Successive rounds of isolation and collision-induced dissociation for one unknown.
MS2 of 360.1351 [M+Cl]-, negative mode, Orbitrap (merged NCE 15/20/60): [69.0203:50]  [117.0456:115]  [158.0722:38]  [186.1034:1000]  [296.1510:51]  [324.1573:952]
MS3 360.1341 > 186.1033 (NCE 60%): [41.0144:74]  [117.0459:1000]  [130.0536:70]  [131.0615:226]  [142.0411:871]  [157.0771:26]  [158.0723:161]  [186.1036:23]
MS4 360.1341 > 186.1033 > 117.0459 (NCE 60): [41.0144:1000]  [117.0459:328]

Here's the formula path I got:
C16H19ClN7O- -(C5H7ClN4O)-> C11H12N3- -(C4H7N)-> C7H5N2-
Formula: C16H19N7O
Smiles: O=C(CCCn1cnnn1)N1CCCC1c1nc2ccccc2[nH]1
